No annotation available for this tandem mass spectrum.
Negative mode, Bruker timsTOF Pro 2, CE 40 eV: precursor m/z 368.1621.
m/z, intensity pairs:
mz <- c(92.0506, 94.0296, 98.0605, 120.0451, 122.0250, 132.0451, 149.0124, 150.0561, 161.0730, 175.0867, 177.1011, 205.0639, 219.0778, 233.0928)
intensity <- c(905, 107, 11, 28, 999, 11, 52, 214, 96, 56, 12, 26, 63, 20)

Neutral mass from [M-H]-: 368.1621 + 1.0073 = 369.1694 Da.
68 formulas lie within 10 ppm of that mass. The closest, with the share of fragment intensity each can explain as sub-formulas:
C13H23N9O2S -0.4 ppm, 100%
C20H23N3O4 +1.4 ppm, 100%
C17H24FN3O5 -1.7 ppm, 100%
Tied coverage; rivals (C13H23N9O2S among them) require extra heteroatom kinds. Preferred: C20H23N3O4, +1.4 ppm, RDBE 11.
Fragments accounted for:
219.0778 C11H11N2O3-, loss of C9H11NO
175.0867 C10H11N2O-, loss of C10H11NO3
161.0730 C9H9N2O-, loss of C11H13NO3
150.0561 C8H8NO2-, loss of C12H14N2O2
122.0250 C6H4NO2-, loss of C14H18N2O2
94.0296 C5H4NO-, loss of C15H18N2O3
92.0506 C6H6N-, loss of C14H16N2O4
Matched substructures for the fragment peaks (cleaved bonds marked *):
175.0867 *N(CC)CC(=O)Nc1ccccc1
150.0561 *Nc1ccc2c(c1)OCCO2
92.0506 *Nc1ccccc1
Final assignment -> 2-({[(2,3-dihydro-1,4-benzodioxin-6-yl)carbamoyl]methyl}(ethyl)amino)-N-phenylacetamide, C20H23N3O4, CCN(CC(=O)Nc1ccccc1)CC(=O)Nc1ccc2c(c1)OCCO2
